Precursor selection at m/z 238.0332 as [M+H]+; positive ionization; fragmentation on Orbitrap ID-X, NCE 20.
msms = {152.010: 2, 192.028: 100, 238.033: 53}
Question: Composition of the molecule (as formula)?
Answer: C11H8FNO2S
Question: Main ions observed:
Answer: 192.028 C10H7FNS+
Question: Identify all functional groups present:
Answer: carboxylic acid; benzene ring; thiazole; aryl fluoride
Question: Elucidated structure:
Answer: O=C(O)Cc1nc(-c2ccccc2F)cs1
